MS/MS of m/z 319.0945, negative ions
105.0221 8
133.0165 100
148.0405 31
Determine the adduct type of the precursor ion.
[M-H]-
Molecular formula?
C15H16N2O6
Rings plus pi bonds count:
9
Which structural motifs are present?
carboxylic acid, amide, methoxy, nitrile, benzene ring, morpholine
Top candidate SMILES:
COc1cc(C#N)ccc1OCC(=O)N1CCOCC1C(=O)O
Instrument:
Bruker timsTOF Pro 2
CE:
40 eV
Collision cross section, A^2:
247.7
